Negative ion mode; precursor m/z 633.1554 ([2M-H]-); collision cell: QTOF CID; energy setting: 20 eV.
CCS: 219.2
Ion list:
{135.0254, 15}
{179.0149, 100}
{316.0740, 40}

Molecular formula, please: C15H12FN3O4. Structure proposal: O=C(NCCOC(=O)c1cc2cc(F)ccc2o1)c1ccn[nH]1. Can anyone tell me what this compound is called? 2-[(1H-pyrazol-5-yl)formamido]ethyl 5-fluoro-1-benzofuran-2-carboxylate.
